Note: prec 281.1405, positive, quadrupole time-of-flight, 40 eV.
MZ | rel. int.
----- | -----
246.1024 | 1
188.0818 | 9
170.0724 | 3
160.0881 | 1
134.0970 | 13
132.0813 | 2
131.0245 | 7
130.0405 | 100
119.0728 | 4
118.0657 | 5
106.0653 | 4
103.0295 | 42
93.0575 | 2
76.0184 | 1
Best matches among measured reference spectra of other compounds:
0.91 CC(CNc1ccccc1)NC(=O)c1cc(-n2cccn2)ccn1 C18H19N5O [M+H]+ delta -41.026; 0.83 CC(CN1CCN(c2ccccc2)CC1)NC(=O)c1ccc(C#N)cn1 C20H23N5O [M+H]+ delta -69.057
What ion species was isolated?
[M+H]+
Formula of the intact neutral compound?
C16H16N4O
Product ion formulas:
134.0970 C9H12N+; 130.0405 C7H4N3+; 103.0295 C6H3N2+
Annotated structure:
CC(CNc1ccccc1)NC(=O)c1ccc(C#N)cn1
